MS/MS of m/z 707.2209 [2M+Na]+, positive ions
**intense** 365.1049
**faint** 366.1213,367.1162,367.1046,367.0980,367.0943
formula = C17H18N4O2S
precursor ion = C34H36N8NaO4S2+
rdbe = 11
instrument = Bruker timsTOF Pro 2
collision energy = 40 eV
ccs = 255.7
